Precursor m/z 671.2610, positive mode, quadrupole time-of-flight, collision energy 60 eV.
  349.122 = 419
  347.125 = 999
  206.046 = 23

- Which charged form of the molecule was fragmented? [2M+Na]+
- State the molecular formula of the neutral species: C15H21ClN4O2
- Index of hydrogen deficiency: 7
